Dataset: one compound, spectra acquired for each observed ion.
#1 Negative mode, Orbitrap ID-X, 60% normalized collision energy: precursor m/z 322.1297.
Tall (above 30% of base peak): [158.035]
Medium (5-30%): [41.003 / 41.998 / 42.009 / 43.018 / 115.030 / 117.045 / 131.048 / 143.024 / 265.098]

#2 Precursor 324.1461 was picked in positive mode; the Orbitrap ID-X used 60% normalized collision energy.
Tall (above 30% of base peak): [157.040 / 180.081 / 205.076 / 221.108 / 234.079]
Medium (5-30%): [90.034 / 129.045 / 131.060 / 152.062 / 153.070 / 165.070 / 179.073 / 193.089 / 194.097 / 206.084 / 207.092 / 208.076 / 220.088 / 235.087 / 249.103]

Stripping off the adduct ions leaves 323.1370 from 322.1297 as [M-H]-, 323.1388 from 324.1461 as [M+H]+.
1. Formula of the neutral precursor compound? C17H17N5O2
2. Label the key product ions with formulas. from the [M+H]+ precursor, 208.076 C14H10NO+; 194.097 C14H12N+; 180.081 C13H10N+; 179.073 C13H9N+; 90.034 C6H4N+
3. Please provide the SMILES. COC(C(=O)Nc1cccc(-c2nnnn2C)c1)c1ccccc1
4. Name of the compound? 2-methoxy-N-[3-(1-methyl-1H-1,2,3,4-tetrazol-5-yl)phenyl]-2-phenylacetamide
